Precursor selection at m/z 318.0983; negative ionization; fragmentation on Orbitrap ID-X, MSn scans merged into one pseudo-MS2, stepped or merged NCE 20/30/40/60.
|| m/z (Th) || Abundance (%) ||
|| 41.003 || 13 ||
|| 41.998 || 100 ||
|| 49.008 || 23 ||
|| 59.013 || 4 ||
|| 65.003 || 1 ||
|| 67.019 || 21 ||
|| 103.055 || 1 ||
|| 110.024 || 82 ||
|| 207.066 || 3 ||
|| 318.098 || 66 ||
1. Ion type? [M-H]-
2. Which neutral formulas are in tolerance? C16H17NO6 (0.0 ppm), C12H14ClN9 (-1.5 ppm), C10H23Cl2N3O4 (-3.1 ppm); 27 CHNOPSFCl formulas within 5 ppm
3. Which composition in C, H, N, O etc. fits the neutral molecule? C16H17NO6
4. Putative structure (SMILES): COc1ccc(C(CC(=O)O)NC(=O)c2ccco2)cc1OC
